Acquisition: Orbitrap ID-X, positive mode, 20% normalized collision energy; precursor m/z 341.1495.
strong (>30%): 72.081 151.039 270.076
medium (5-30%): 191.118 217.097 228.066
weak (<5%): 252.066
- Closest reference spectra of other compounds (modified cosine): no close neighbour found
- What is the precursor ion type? [M+H]+
- Elemental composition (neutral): C19H20N2O4
- Main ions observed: 270.076 C15H12NO4+; 228.066 C13H10NO3+; 217.097 C12H13N2O2+; 191.118 C11H15N2O+; 151.039 C8H7O3+; 72.081 C4H10N+
- Identify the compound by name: 4,6-dimethyl-2-oxo-N-[2-(1-pyrrolidinylcarbonyl)phenyl]-2H-pyran-5-carboxamide
- Elucidated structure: Cc1cc(=O)oc(C)c1C(=O)Nc1ccccc1C(=O)N1CCCC1
